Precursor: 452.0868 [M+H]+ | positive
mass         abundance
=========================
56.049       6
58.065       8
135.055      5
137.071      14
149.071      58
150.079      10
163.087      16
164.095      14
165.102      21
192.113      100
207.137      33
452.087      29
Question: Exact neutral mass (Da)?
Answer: 451.0791
Question: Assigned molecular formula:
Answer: C20H22ClN3O3S2
Question: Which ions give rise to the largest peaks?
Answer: 192.113 C10H14N3O+, 165.102 C9H13N2O+, 149.071 C8H9N2O+
Question: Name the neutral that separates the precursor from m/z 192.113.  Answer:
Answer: C10H9ClO2S2
Question: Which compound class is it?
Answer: Diazinanes / Piperazines
Question: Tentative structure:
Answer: COc1ccc(NS(=O)(=O)c2sc3ccc(Cl)cc3c2C)cc1N1CCNCC1
Question: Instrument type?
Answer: Orbitrap ID-X
Question: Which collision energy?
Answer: stepped or merged NCE 20/45/60
